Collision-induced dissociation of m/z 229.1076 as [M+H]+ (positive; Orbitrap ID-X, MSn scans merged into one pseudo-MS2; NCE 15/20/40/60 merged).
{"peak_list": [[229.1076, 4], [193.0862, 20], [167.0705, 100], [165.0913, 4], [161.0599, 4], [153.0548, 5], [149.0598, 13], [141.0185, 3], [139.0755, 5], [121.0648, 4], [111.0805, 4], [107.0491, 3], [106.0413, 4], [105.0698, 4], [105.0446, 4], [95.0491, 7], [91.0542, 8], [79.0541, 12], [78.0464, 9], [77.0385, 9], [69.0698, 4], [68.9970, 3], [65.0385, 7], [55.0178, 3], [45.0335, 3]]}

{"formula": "C11H16O5", "neutral_losses": "H4O2 (two waters) to 193.0862", "class": "Organoheterocyclic compounds > Pyrans > Pyranones and derivatives", "smiles": "COc1cc(=O)oc(C(C)C(C)O)c1CO", "name": "(7S,8R)-(-)-Chlamydospordiol", "reported_from": "Gibberella tricincta"}
